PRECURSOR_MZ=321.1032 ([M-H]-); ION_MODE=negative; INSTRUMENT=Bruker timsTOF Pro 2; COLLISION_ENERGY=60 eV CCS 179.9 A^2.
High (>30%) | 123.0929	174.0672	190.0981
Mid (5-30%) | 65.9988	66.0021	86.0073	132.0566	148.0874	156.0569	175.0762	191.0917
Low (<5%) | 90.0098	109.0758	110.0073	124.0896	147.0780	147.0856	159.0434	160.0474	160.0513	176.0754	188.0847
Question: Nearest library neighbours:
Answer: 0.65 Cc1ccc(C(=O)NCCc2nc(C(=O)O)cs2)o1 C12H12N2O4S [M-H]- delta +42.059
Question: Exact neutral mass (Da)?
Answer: 322.1100
Question: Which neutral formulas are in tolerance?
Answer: C14H18N4O3S (+1.6 ppm), C19H15FN2O2 (-4.0 ppm), C14H15FN4O4 (+8.5 ppm); 62 CHNOPSFCl formulas within 10 ppm
Question: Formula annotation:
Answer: C14H18N4O3S
Question: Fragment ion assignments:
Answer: 148.0874 C8H10N3-; 132.0566 C7H6N3-; 124.0896 C6H10N3-; 123.0929 C7H11N2-; 109.0758 C6H9N2-; 86.0073 C3H4NS-
Question: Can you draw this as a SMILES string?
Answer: CC(C)c1cc(C(=O)NCCc2nc(C(=O)O)cs2)nn1C
